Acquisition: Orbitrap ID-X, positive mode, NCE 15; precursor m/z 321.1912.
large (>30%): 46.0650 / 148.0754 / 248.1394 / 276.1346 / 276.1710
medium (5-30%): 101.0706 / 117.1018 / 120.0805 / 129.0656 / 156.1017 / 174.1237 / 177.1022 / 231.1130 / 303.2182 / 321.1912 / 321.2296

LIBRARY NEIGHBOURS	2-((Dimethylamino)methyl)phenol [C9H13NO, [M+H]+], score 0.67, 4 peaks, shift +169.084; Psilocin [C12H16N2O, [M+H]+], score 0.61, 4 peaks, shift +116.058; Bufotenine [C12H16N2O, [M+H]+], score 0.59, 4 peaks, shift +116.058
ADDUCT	[M+H]+
NEUTRAL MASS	320.1848
CANDIDATE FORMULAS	C11H25ClN8O (-0.2 ppm), C9H21FN10O2 (+2.0 ppm), C16H24N4O3 (-2.9 ppm); 10 CHNOPSFCl formulas within 5 ppm
FORMULA	C16H24N4O3
SMILES	CC(NC(=O)CNC(C)(C(N)=O)c1ccccc1)C(=O)N(C)C
